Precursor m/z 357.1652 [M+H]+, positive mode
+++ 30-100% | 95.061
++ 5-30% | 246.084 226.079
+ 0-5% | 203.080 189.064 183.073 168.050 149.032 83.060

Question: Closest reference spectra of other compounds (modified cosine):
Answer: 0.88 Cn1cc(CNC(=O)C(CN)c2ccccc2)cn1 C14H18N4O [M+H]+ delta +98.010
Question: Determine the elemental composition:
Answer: C15H19F3N6O
Question: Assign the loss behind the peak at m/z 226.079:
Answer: C5H10FN3
Question: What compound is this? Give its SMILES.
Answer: N(Cc1cnn(C)c1)C(=O)NCC1CCc2nc(C(F)(F)F)cn2C1
Question: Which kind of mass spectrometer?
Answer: Bruker timsTOF Pro 2
Question: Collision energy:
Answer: 60 eV
Question: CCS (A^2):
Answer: 169.4
